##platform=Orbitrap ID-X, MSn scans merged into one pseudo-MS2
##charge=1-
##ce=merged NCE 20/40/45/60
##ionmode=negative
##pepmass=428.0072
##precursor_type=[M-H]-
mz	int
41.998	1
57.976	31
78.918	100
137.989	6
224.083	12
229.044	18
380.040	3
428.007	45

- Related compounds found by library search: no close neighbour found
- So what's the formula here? C19H16BrN3O2S
- Precursor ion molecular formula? C19H15BrN3O2S-
- Marker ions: 78.918 = bromide
- SMILES: Cc1ccc(-n2nc3c(c2NC(=O)c2ccccc2Br)C[S+]([O-])C3)cc1
